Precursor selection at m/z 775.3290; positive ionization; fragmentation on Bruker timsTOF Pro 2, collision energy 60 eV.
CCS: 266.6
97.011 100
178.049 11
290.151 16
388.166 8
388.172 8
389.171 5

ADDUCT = [2M+H]+
FORMULA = C20H25N3O3S
PRECURSOR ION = C40H51N6O6S2+
FRAGMENTS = 290.151 C15H20N3O3+; 178.049 C9H8NO3+; 97.011 C5H5S+
SMILES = NC(=O)COc1ccc(C(=O)NCC2CCN(Cc3cccs3)CC2)cc1
